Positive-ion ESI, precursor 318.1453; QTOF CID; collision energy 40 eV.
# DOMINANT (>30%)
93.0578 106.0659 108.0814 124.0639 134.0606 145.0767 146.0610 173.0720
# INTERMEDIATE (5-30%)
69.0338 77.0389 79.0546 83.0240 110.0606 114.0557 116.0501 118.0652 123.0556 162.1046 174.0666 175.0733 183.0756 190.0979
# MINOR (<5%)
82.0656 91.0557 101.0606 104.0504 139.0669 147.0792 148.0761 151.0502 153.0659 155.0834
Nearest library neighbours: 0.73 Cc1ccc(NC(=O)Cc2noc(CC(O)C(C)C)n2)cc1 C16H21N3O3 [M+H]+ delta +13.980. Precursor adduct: [M+H]+. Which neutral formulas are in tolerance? C16H19N3O4 (+1.5 ppm), C13H20FN3O5 (-2.1 ppm), C11H25F2N3OS2 (-8.5 ppm); 42 CHNOPSFCl formulas within 10 ppm. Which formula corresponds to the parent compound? C16H19N3O4. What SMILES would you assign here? c1ccc(N(C)C(=O)Cc2noc(C(C)CC(=O)OC)n2)cc1.
